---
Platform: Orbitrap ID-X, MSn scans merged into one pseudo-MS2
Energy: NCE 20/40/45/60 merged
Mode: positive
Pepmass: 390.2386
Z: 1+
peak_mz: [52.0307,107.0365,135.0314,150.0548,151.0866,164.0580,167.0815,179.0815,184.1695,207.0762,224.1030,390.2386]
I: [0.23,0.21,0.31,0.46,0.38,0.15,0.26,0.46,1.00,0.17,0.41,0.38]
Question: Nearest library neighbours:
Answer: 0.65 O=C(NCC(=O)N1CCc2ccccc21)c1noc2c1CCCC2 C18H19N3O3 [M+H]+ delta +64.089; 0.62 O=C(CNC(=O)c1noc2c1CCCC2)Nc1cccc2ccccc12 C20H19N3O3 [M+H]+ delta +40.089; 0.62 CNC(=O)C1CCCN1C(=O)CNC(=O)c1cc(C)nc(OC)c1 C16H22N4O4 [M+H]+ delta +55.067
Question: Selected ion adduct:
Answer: [M+H]+
Question: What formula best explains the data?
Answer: C21H31N3O4
Question: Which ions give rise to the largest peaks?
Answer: 224.1030 C10H14N3O3+, 184.1695 C11H22NO+, 179.0815 C9H11N2O2+, 167.0815 C8H11N2O2+, 151.0866 C8H11N2O+, 150.0548 C8H8NO2+, 135.0314 C7H5NO2+, 52.0307 C4H4+
Question: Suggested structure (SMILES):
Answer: COc1cc(C=NNC(=O)C2CCC(C(C)(C)C)CC2)ccc1OCC(N)=O
